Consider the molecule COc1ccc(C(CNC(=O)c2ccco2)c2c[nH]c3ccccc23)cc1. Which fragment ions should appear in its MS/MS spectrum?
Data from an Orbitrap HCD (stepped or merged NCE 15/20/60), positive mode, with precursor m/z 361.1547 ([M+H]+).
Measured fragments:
data <- data.frame(mz = c(95.012, 135.044, 136.039, 158.072, 176.071, 201.091, 244.097, 253.097),
  intensity = c(86, 49, 16, 8, 6, 13, 100, 5))
